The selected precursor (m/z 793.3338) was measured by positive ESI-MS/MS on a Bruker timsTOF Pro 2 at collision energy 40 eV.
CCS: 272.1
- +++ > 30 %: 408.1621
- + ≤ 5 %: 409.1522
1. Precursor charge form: [2M+Na]+
2. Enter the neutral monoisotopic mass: 385.1726
3. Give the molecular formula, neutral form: C17H22F3N5O2
4. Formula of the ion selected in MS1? C34H44F6N10NaO4+
